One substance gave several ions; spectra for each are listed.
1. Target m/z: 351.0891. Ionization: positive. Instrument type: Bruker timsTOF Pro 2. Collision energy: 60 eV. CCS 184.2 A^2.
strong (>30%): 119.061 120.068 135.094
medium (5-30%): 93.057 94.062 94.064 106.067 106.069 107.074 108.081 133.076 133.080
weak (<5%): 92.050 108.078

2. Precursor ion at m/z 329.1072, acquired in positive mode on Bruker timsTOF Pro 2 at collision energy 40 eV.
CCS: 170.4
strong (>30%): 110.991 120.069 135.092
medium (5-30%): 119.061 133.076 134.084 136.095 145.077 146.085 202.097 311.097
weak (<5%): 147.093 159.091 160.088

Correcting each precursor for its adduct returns 328.0999 from 351.0891 as [M+Na]+; 328.0999 from 329.1072 as [M+H]+.
{"formula": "C16H16N4O2S", "fragments": "from the [M+Na]+ precursor, 133.076 C8H9N2+, 120.068 C7H8N2+, 119.061 C7H7N2+, 108.081 C7H10N+, 94.064 C6H8N+", "smiles": "CC(=O)N(C)c1ccccc1NCc1noc(-c2ccsc2)n1"}
